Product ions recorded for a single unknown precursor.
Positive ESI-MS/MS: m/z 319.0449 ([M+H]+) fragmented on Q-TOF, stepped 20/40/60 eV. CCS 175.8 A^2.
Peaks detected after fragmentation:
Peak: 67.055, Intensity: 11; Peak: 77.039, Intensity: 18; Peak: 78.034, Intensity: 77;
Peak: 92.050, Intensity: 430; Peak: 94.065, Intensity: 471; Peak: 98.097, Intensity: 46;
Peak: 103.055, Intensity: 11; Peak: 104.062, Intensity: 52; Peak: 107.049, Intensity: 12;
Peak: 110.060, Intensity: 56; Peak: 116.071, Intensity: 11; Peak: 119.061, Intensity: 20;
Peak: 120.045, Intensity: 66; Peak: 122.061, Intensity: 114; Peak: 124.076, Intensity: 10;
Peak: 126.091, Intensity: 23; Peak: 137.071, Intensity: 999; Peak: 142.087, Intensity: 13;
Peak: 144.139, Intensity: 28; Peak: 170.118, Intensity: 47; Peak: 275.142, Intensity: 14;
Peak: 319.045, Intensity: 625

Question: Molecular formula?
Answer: C15H15BrN2O
Question: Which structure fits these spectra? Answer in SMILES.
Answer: Cc1ccc(C(=O)NC(C)c2cccc(Br)c2)cn1
